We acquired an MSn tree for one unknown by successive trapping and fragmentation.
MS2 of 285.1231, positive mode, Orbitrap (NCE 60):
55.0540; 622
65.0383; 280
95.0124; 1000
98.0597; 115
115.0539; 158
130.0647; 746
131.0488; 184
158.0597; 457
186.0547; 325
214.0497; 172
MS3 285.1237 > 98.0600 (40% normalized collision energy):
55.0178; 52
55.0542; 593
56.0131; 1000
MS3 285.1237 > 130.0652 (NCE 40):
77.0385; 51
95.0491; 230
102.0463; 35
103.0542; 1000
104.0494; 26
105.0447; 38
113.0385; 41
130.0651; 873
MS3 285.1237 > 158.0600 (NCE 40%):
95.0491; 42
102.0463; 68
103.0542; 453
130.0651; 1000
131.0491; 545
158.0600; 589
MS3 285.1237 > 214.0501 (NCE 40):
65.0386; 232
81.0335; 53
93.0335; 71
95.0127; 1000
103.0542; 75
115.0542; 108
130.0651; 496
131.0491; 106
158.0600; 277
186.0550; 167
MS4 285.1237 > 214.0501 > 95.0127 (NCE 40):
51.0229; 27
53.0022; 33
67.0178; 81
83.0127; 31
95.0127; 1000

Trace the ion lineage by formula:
C16H17N2O3+ -(C11H9NO2)-> C5H8NO+
C16H17N2O3+ -(C7H9NO3)-> C9H8N+
C16H17N2O3+ -(C6H9NO2)-> C10H8NO+
C16H17N2O3+ -(C4H9N)-> C12H8NO3+ -(C7H5NO)-> C5H3O2+
ADDUCT	[M+H]+
FORMULA	C16H16N2O3
SMILES	O=C(Nc1cccc(C(=O)N2CCCC2)c1)c1ccco1
